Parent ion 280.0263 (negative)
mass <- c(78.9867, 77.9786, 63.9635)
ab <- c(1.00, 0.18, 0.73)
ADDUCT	[M-H]-
CANDIDATE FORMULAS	C10H10F3NO3S (+0.8 ppm), C10H8ClN5O3 (+7.2 ppm), C10H5F2N5O3 (-8.8 ppm); 45 CHNOPSFCl formulas within 10 ppm
FORMULA	C10H10F3NO3S
FRAGMENTS	78.9867 CH3O2S-, 77.9786 CH2O2S-, 63.9635 O2S-
GROUPS	amide; sulfone; benzene ring; aryl fluoride
NAME	2-(ethanesulfonyl)-N-(2,3,4-trifluorophenyl)acetamide
SMILES	O=S(=O)(CC)CC(=O)Nc1ccc(F)c(F)c1F
INSTRUMENT	Bruker timsTOF Pro 2
COLLISION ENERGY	60 eV
CCS	152.5
